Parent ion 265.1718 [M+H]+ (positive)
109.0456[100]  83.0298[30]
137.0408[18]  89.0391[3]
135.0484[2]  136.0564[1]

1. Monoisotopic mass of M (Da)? 264.1638
2. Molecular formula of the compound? C15H21FN2O
3. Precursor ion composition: C15H22FN2O+
4. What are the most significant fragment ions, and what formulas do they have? 137.0408 C8H6FO+; 109.0456 C7H6F+; 89.0391 C7H5+
5. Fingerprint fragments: 109.0456 = fluorobenzyl
6. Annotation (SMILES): Cc1cc(F)ccc1C(=O)NC(CN)C1CCCC1
7. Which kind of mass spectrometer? Bruker timsTOF Pro 2
8. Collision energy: 60 eV
9. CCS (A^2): 167.0
